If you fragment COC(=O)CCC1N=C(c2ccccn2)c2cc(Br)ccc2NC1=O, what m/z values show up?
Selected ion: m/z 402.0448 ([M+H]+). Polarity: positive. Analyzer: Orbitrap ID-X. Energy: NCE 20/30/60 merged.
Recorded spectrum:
80.049	19.3 [C5H6N+]
182.084	13.9 [C12H10N2+]
207.079	7.9
208.063	20.9 [C13H8N2O+]
210.079	6.9 [C13H10N2O+]
218.084	9.8
234.079	29.0 [C15H10N2O+]
235.074	15.0
244.087	6.3 [C16H10N3+]
258.987	20.7 [C12H8BrN2+]
259.994	6.5 [C12H9BrN2+]
285.998	7.0 [C13H9BrN3+]
286.982	7.4 [C13H8BrN2O+]
291.101	11.9 [C17H13N3O2+]
297.003	6.1 [C15H10BrN2+]
312.997	35.7 [C15H10BrN2O+]
324.997	6.2 [C16H10BrN2O+]
342.024	29.7 [C16H13BrN3O+]
370.018	100.0 [C17H13BrN3O2+]
402.045	22.0 [C18H17BrN3O3+]
